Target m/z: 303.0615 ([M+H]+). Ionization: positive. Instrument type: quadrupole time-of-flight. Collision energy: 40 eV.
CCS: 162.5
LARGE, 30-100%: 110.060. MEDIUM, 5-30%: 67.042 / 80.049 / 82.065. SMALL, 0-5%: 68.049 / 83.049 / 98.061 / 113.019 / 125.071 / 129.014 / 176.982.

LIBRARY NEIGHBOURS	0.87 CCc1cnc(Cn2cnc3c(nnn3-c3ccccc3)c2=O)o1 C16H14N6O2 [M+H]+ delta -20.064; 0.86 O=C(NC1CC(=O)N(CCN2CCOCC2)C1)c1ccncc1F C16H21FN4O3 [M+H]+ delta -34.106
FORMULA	C12H12F2N2O3S
GROUPS	sulfonamide, benzene ring, aryl fluoride
SMILES	CCc1cnc(CNS(=O)(=O)c2ccc(F)cc2F)o1
